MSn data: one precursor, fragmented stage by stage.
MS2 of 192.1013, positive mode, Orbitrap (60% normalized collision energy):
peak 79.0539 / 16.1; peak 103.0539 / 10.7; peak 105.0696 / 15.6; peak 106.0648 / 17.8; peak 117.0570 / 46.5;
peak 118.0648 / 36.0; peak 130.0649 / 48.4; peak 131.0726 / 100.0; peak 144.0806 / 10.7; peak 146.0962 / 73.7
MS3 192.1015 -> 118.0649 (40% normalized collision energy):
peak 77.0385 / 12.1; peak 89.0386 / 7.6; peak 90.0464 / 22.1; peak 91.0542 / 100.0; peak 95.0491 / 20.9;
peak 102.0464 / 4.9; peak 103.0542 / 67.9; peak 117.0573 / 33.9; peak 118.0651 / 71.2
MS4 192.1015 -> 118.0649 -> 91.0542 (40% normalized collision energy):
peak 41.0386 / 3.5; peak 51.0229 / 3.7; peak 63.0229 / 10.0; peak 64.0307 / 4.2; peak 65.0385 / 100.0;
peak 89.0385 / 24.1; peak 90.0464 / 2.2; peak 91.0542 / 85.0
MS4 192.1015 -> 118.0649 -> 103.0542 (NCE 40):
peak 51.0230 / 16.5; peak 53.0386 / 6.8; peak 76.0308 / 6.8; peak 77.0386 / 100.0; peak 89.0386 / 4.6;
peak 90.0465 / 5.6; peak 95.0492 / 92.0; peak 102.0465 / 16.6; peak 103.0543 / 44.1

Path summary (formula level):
C11H14NO2+ -(C3H6O2)-> C8H8N+ -(CHN)-> C7H7+
C11H14NO2+ -(C3H6O2)-> C8H8N+ -(HN)-> C8H7+
adduct: [M+H]+
formula: C11H13NO2
smiles: c12ccccc1C(C(=O)O)CC(C)N2
